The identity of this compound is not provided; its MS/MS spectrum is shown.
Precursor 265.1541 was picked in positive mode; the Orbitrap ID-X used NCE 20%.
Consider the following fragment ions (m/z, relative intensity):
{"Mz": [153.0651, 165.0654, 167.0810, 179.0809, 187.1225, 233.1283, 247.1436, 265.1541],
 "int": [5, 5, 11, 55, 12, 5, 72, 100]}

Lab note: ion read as [M+H]+, so M = 265.1541 - 1.0073 = 264.1468 Da.
7 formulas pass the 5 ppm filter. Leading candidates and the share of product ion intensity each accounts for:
C14H20N2O3 -2.2 ppm, 100%
C7H17FN8O2 +3.7 ppm, 50%
C7H20N8OS -4.8 ppm, 46%
Top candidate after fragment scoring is C14H20N2O3 at -2.2 ppm with RDBE 6.
With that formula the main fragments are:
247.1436 C14H19N2O2+, loss of water (H2O)
233.1283 C13H17N2O2+, loss of methanol (CH4O)
187.1225 C12H15N2+, loss of C2H6O3
179.0809 C9H11N2O2+, loss of C5H10O
167.0810 C8H11N2O2+, loss of C6H10O
165.0654 C8H9N2O2+, loss of C6H12O
153.0651 C7H9N2O2+, loss of C7H12O
Fragment-to-structure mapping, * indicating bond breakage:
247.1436 *C1CCCC1CN(C)c1cccc(C(=O)OC)n1
233.1283 *C(=O)c1cccc(N(C)CC2CCCC2O)n1
187.1225 *c1cccc(N(C)CC2CCCC2*)n1
179.0809 *CN(C)c1cccc(C(=O)OC)n1
Output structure COC(=O)c1cccc(N(C)CC2CCCC2O)n1, formula C14H20N2O3.
